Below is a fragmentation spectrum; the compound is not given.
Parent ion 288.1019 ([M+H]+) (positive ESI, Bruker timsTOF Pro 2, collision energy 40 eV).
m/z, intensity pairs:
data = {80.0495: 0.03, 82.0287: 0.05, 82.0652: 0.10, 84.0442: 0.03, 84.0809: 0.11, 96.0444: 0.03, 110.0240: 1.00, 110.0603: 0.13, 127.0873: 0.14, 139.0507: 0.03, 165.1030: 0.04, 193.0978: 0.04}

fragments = 127.0873 C6H11N2O+; 110.0603 C6H8NO+; 110.0240 C5H4NO2+; 84.0809 C5H10N+; 82.0652 C5H8N+
diagnostic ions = 84.0809 = tetrahydropyridinium (piperidine type)
formula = C11H17N3O4S
groups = amide, sulfonamide, piperidine
smiles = Cc1cc(C(=O)N2CCCC(NS(C)(=O)=O)C2)no1
